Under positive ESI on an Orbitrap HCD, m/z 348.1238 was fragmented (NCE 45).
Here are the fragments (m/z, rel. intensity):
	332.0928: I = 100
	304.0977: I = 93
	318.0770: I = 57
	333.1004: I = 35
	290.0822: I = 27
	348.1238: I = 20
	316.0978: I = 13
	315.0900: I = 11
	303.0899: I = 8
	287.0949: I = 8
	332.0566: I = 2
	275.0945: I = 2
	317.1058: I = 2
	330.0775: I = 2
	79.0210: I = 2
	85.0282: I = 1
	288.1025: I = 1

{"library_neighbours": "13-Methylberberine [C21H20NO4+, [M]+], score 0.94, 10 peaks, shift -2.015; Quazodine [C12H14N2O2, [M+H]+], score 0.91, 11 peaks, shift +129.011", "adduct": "[M]+", "formula": "C21H18NO4+", "np_class": "Alkaloids > Tyrosine alkaloids", "groups": "methoxy, benzene ring, pyridine", "name": "chelerythrine", "smiles": "COc1ccc2c(c[n+](C)c3c4cc5c(cc4ccc23)OCO5)c1OC"}
